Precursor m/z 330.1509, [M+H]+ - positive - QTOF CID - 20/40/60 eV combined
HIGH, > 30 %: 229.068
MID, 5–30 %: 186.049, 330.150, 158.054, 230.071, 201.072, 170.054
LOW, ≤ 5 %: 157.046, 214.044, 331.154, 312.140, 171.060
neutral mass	329.1427
formula	C19H20FNO3
fragments	229.068 C14H10FO2+; 201.072 C13H10FO+; 186.049 C12H7FO+; 170.054 C12H7F+; 158.054 C11H7F+
smiles	C1CC(O)CN(C(=O)c2ccc(-c3ccc(OC)cc3)cc2F)C1
